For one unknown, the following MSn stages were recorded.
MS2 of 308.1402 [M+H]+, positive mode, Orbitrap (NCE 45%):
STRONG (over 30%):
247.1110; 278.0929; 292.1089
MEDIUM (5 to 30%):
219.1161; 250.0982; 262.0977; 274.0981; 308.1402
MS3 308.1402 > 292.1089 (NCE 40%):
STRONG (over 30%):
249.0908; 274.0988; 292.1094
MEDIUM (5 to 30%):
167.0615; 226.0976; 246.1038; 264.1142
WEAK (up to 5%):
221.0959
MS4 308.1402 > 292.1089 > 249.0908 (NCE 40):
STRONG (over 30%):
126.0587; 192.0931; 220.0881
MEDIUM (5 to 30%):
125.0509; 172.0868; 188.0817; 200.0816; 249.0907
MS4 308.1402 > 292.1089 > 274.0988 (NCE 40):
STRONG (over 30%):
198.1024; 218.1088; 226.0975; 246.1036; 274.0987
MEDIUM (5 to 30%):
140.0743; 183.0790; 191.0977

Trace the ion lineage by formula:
C15H19FN3O3+ -(CH4)-> C14H15FN3O3+ -(C2H3O)-> C12H12FN3O2+
C15H19FN3O3+ -(CH4)-> C14H15FN3O3+ -(H2O)-> C14H13FN3O2+
Molecular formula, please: C15H18FN3O3
Elucidated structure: CCc1ncnc(Nc2cc(OC)c(OC)c(OC)c2)c1F
